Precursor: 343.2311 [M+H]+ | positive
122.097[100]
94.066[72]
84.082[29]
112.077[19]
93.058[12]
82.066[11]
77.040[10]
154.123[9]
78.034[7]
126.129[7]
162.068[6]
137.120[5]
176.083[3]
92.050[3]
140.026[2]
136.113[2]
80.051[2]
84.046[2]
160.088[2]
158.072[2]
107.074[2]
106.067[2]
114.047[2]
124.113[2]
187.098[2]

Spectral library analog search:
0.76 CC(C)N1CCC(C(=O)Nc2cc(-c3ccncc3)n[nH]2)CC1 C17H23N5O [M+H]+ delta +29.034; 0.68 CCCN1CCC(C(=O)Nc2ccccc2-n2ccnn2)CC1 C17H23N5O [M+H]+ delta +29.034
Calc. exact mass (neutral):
342.2231
Formula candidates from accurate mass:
C19H32ClFN2 (+0.1 ppm), C17H28F2N4O (+2.1 ppm), C10H31N8O3P (-5.4 ppm), C12H31FN6O2S (+7.3 ppm); 19 CHNOPSFCl formulas within 10 ppm
Deduce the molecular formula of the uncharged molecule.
C17H28F2N4O
Precursor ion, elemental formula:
C17H29F2N4O+
Q: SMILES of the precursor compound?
c1c(NC(=O)C2CCN(C(C)C)CC2)c(C(F)F)nn1CC(C)C
Which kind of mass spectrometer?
Bruker timsTOF Pro 2
Energy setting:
60 eV
CCS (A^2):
186.6
